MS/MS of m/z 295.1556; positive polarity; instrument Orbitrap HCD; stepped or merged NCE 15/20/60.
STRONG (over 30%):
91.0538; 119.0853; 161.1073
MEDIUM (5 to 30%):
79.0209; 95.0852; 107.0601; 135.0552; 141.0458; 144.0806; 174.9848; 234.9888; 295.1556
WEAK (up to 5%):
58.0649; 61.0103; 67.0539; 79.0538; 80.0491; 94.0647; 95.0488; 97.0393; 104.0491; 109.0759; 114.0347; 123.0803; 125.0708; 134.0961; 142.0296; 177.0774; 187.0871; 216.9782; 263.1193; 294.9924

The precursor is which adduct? [M+H]+. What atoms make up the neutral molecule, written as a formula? C17H18N4O. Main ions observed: 161.1073 C10H13N2+; 119.0853 C9H11+; 107.0601 C6H7N2+. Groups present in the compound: benzene ring. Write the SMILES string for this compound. CC(c1cnccn1)c1nc(C(C)(C)c2ccccc2)no1.
